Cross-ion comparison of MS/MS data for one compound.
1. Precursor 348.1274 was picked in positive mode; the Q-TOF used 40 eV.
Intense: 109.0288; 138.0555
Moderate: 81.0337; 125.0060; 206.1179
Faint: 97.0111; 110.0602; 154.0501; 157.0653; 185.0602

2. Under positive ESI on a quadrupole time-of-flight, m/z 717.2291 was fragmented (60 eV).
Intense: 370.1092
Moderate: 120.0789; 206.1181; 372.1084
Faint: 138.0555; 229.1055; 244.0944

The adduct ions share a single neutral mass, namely 347.1201 from 348.1274 as [M+H]+; 347.1199 from 717.2291 as [2M+Na]+.
formula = C18H21NO4S
fragments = from the [M+H]+ precursor, 206.1179 C12H16NO2+, 138.0555 C7H8NO2+, 125.0060 C6H5OS+, 109.0288 C6H5O2+, 81.0337 C5H5O+
smiles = CN(C(=O)c1occc1CS(=O)(=O)c1ccccc1)C1CCCC1
